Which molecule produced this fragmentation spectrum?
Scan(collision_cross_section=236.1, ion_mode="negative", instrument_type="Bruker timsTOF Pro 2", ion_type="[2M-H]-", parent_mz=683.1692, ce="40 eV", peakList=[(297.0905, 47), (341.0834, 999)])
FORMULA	C14H18N2O6S
SMILES	O=S(N)(=O)c1ccc(OC)c(C(=O)N2CCC(C)(C(=O)O)C2)c1
